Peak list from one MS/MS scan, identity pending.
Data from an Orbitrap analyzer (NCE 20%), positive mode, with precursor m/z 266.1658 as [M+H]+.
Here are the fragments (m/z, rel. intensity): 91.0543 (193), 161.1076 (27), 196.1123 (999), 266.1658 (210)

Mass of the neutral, [M+H]+ basis: 266.1658 - 1.0073 = 265.1585 Da
Against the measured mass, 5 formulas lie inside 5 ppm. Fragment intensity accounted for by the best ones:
C14H20FN3O -1.9 ppm, 18%
C17H19N3 +2.4 ppm, 100%
C7H17F2N9 +3.9 ppm, 84%
C9H23N5O2S +4.8 ppm, 82%
Fragment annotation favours C17H19N3, with a +2.4 ppm error and RDBE of 10.
Subformula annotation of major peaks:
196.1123 C14H14N+, loss of C3H6N2
91.0543 C7H7+, loss of C10H13N3; benzyl/tropylium
Explained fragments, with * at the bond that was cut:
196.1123 *CN(Cc1ccccc1)c1ccccc1
91.0543 *Cc1ccccc1
The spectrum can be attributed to antazoline, C17H19N3, c1ccc(CN(CC2=NCCN2)c2ccccc2)cc1.
Which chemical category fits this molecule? Benzene and substituted derivatives / Phenylmethylamines
